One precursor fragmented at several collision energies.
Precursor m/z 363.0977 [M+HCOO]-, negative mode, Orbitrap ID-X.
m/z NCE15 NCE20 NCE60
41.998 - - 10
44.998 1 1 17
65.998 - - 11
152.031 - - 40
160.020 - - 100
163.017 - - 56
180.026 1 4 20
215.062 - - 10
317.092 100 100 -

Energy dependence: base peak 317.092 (C14H13F4N2O2-) at low CE -> 160.020 (C9H3FNO-) at high CE.
{"fragments": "317.092 C14H13F4N2O2-, 180.026 C9H4F2NO-, 163.017 C7H3F4-, 160.020 C9H3FNO-, 152.031 C8H4F2N-, 65.998 C3NO-, 41.998 CNO-", "formula": "C14H14F4N2O2", "smiles": "O=C1CCCC(C(=O)NCc2ccc(F)cc2C(F)(F)F)N1"}
